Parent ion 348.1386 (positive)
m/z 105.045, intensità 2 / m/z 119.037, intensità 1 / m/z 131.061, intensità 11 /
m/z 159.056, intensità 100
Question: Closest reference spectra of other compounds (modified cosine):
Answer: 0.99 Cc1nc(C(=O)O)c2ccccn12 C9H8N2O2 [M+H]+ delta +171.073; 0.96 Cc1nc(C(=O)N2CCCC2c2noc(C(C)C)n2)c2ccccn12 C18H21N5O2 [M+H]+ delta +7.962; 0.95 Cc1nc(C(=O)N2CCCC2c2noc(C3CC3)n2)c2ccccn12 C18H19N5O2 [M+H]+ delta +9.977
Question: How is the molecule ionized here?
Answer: [M+H]+
Question: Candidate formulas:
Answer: C25H17NO (+0.9 ppm), C17H21N3O3S (+2.8 ppm), C12H28Cl2N3O2P (+4.9 ppm), C12H22ClN7OS (+5.2 ppm); 72 CHNOPSFCl formulas within 10 ppm
Question: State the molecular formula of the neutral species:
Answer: C17H21N3O3S
Question: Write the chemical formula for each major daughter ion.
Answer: 159.056 C9H7N2O+, 131.061 C8H7N2+
Question: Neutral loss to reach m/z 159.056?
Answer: C8H15NO2S
Question: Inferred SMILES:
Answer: Cc1nc(C(=O)N2CCCS(=O)(=O)CC2C2CC2)c2ccccn12
Question: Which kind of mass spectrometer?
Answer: Bruker timsTOF Pro 2
Question: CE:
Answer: 40 eV
